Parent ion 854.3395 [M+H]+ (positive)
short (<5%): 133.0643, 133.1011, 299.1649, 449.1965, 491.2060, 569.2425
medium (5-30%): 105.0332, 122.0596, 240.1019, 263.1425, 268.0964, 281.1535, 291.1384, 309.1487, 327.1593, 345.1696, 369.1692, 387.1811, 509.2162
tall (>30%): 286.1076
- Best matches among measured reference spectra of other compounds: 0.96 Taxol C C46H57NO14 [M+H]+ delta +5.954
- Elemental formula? C47H51NO14
- Assign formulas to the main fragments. 509.2162 C29H33O8+, 286.1076 C16H16NO4+, 268.0964 C16H14NO3+, 240.1019 C15H14NO2+, 122.0596 C7H8NO+, 105.0332 C7H5O+
- Instrument: Orbitrap ID-X
- Energy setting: NCE 15
